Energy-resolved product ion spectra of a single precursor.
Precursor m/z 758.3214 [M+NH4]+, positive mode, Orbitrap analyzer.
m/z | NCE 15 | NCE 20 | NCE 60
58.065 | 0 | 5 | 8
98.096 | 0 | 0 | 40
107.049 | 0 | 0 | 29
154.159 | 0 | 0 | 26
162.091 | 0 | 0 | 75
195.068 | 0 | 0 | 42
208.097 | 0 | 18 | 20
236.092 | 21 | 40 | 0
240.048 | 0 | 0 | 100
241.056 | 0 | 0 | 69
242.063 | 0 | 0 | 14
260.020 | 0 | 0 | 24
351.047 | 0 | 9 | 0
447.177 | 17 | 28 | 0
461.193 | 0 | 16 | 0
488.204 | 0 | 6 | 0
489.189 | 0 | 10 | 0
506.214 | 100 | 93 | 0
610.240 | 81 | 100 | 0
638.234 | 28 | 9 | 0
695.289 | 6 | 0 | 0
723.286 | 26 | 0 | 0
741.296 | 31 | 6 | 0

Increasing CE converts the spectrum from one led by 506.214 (C25H36N3O4S2+) to one led by 240.048 (C14H10NOS+).
Major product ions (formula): 741.296 C37H49N4O8S2+; 723.286 C37H47N4O7S2+; 638.234 C33H40N3O6S2+; 610.240 C32H40N3O5S2+; 506.214 C25H36N3O4S2+; 461.193 C24H33N2O3S2+; 447.177 C23H31N2O3S2+; 260.020 C13H10NOS2+. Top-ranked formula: C37H48N4O8S2. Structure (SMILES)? CCCCC1(CCCC)CN(c2ccccc2)c2cc(SC)c(OCC(=O)NC(C(=O)NC(CC)C(=O)O)c3ccc(O)cc3)cc2S(=O)(=O)N1. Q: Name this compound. Odevixibat.
